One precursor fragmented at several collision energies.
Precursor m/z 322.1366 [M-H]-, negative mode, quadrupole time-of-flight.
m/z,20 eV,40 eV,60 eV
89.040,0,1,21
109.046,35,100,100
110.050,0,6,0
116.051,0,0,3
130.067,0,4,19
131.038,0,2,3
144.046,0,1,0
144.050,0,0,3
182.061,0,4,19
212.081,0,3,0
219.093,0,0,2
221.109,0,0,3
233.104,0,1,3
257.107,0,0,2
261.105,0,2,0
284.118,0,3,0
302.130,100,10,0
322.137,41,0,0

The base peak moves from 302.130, C19H16N3O-, at the lowest energy to 109.046, C7H6F-, at the highest.
Fragment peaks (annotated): 302.130 C19H16N3O-; 109.046 C7H6F-; 89.040 C7H5-. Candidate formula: C19H18FN3O. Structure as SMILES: Cc1ccc(-n2nc(C)cc2NC(=O)Cc2ccccc2F)cc1.
